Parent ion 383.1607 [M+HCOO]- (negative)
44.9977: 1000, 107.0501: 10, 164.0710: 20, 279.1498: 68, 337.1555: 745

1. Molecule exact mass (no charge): 338.1630
2. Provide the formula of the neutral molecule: C20H22N2O3
3. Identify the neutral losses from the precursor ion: CH2O2 (formic acid from the adduct) to 337.1555
4. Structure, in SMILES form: Cc1ccccc1OCC(=O)NCC1CC(=O)N(c2ccccc2)C1
5. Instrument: Orbitrap ID-X
6. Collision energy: NCE 20
